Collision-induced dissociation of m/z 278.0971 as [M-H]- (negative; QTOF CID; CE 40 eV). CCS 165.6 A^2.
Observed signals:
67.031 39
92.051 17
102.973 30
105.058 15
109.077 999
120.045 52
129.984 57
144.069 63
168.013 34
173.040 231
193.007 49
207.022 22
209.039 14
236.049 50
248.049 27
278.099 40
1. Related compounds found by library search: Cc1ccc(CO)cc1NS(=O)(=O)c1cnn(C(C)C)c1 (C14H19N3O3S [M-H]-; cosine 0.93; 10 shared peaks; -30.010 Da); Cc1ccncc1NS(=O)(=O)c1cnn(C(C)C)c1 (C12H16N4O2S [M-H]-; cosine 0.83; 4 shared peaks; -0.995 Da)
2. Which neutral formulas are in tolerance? C13H17N3O2S (+0.8 ppm), C13H14F5N (-0.9 ppm), C21H13N (-1.5 ppm), C10H18FN3O3S (-3.3 ppm), C8H18ClN7S (+3.9 ppm); 24 CHNOPSFCl formulas within 10 ppm
3. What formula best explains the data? C13H17N3O2S
4. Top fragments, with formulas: 236.049 C10H10N3O2S-, 173.040 C6H9N2O2S-, 129.984 C3H2N2O2S-, 109.077 C6H9N2-, 67.031 C3H3N2-
5. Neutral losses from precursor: C3H6 (propene) to 236.049
6. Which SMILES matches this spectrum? Cc1ccccc1NS(=O)(=O)c1cnn(C(C)C)c1
